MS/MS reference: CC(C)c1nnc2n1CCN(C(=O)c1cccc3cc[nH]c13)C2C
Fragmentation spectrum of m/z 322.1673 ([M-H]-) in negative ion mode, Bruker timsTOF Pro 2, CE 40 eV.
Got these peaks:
strong (>30%): 116.050 [C8H6N-] 185.072 [C11H9N2O-]
medium (5-30%): 136.088 [C7H10N3-] 158.061 [C10H8NO-] 159.057 [C9H7N2O-]
CCS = 180.3
